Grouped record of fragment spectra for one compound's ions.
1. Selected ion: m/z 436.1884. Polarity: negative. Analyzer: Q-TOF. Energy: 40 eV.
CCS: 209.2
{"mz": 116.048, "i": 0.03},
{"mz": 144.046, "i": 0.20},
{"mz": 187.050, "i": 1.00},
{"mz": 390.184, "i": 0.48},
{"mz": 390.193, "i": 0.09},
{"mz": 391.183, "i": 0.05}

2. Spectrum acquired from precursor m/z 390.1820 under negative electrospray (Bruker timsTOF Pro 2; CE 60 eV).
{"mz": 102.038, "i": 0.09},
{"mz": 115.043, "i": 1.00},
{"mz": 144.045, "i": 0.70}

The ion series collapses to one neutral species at 391.1902 from 436.1884 as [M+HCOO]-; 391.1893 from 390.1820 as [M-H]-.
{"formula": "C23H25N3O3", "fragments": "from the [M-H]- precursor, 144.045 C9H6NO-; 115.043 C8H5N-", "smiles": "O=C(NCc1ccccc1CN1CCC(O)CC1)c1ccc(-c2cnco2)cc1"}
